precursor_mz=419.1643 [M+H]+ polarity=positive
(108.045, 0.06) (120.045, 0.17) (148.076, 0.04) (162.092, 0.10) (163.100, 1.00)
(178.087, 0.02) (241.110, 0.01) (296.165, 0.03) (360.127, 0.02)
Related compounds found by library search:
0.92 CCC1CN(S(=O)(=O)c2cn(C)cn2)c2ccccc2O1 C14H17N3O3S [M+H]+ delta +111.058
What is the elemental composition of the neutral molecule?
C21H26N2O5S
What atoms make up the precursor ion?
C21H27N2O5S+
Note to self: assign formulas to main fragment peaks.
163.100 C10H13NO+, 162.092 C10H12NO+, 148.076 C9H10NO+, 120.045 C7H6NO+, 108.045 C6H6NO+
Substructures:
amide, methoxy, aniline nitrogen, sulfonamide, benzene ring
SMILES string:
N(CCc1ccc(OC)c(S(=O)(=O)N2CC(C)(C)Oc3ccccc32)c1)C(C)=O
Identify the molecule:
N-(2-{3-[(2,2-dimethyl-3,4-dihydro-2H-1,4-benzoxazin-4-yl)sulfonyl]-4-methoxyphenyl}ethyl)acetamide
Instrument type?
Bruker timsTOF Pro 2
Which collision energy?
40 eV
CCS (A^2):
199.7
